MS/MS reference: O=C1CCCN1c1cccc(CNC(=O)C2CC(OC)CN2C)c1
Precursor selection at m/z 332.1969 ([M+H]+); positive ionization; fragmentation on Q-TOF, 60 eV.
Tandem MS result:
over 30%: 82.0656 | 5 to 30%: 67.0424, 114.0918 | up to 5%: 80.0502
